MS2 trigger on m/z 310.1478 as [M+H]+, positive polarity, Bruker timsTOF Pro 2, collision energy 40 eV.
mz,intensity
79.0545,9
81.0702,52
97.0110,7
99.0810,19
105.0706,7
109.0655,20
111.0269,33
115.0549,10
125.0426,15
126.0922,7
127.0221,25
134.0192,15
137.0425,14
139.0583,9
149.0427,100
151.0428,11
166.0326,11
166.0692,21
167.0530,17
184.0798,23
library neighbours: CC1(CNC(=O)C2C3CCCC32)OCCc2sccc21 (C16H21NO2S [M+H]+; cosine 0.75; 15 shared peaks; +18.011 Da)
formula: C16H23NO3S
fragments: 149.0427 C9H9S+, 111.0269 C6H7S+, 81.0702 C6H9+
smiles: CC1(CNC(=O)C2(O)CCCCC2)OCCc2sccc21
